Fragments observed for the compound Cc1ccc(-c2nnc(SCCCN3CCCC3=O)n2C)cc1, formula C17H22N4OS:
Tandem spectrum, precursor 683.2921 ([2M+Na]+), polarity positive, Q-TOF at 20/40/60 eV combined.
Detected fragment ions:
125.108 | 4; 126.091 | 7; 148.074 | 2; 353.141 | 100
Collision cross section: 256.1
